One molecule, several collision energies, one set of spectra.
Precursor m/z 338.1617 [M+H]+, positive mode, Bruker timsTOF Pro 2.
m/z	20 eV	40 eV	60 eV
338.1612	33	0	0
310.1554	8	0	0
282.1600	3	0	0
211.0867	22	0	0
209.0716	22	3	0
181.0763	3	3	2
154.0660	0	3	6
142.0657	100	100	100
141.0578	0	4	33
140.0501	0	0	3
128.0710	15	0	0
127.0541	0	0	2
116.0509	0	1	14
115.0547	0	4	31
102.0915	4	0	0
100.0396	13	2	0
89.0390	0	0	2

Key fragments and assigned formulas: 142.0657 C10H8N+; 141.0578 C10H7N+; 128.0710 C6H10NO2+; 100.0396 C4H6NO2+. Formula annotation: C18H19N5O2. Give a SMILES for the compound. COC1CCN(C(=O)c2cn(Cc3ccc4ncccc4c3)nn2)C1.
